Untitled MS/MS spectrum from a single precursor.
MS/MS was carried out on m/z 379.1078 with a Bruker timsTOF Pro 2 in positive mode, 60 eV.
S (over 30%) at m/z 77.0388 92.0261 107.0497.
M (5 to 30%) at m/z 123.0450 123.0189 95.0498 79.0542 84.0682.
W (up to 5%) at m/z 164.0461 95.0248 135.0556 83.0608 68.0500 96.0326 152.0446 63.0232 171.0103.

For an [M+H]+ ion, the uncharged species has mass 379.1078 - 1.0073 = 378.1005 Da.
Taking C16H18N4O5S from the 153 candidates at 10 ppm (+1.9 ppm error, RDBE 10).
Fragment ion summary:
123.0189 C5H3N2O2+, loss of C11H16N2O3S
107.0497 C7H7O+, loss of C9H12N4O4S
95.0498 C6H7O+, loss of C10H12N4O4S
79.0542 C6H7+, loss of C10H12N4O5S
77.0388 C6H5+, loss of C10H14N4O5S; phenyl
These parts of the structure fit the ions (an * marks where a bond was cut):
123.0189 *C(=O)c1ccc(=O)[nH]n1
107.0497 *c1ccc(OC)cc1
95.0498 *Oc1ccc(*)cc1
79.0542 *c1ccc(*)cc1
In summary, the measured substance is COc1ccc(S(=O)(=O)N2CCN(C(=O)c3ccc(=O)[nH]n3)CC2)cc1, of composition C16H18N4O5S.
